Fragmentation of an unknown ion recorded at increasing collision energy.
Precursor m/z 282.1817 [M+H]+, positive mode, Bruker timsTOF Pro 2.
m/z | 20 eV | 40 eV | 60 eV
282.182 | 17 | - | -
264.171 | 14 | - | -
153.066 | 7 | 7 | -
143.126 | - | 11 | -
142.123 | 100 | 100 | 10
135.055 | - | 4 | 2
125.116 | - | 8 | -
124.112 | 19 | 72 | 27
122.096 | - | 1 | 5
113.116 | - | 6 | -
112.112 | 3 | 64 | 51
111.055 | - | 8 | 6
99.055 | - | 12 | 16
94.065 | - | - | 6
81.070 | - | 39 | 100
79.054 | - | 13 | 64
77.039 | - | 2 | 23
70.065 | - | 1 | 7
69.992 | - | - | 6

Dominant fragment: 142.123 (C8H16NO+) at low energy, 81.070 (C6H9+) at high energy.
- Top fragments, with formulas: 264.171 C14H22N3O2+; 142.123 C8H16NO+; 124.112 C8H14N+; 112.112 C7H14N+; 99.055 C4H7N2O+; 81.070 C6H9+; 79.054 C6H7+
- What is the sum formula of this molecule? C14H23N3O3
- Structural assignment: Cc1cc(NC(=O)CCN(C)CC2(O)CCCC2)no1
